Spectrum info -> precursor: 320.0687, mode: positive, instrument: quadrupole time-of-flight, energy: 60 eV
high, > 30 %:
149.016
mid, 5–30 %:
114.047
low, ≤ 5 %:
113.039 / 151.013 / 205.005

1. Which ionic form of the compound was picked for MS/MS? [M+H]+
2. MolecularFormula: C16H14ClNO4
3. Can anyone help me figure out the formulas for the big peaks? 149.016 C9H6Cl+; 114.047 C9H6+
4. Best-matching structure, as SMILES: O=C(O)C1CCCN1C(=O)c1ccc(-c2ccccc2Cl)o1
